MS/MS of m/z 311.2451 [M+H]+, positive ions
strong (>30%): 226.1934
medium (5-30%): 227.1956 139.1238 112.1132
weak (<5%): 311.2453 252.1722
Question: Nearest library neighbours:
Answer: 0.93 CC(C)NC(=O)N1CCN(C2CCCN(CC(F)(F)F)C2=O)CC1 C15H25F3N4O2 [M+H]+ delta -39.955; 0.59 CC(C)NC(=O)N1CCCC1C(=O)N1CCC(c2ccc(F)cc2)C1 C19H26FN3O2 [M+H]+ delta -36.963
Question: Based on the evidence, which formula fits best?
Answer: C16H30N4O2
Question: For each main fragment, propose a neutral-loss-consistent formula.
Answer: 226.1934 C12H24N3O+; 139.1238 C8H15N2+; 112.1132 C7H14N+
Question: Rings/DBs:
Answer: 4
Question: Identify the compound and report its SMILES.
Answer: CC(C)NC(=O)N1CCN(C2CCCN(C(C)C)C2=O)CC1
Question: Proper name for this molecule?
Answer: 4-[2-oxo-1-(propan-2-yl)piperidin-3-yl]-N-(propan-2-yl)piperazine-1-carboxamide
Question: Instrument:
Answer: Bruker timsTOF Pro 2
Question: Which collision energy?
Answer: stepped 20/40/60 eV
Question: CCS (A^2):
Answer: 181.7
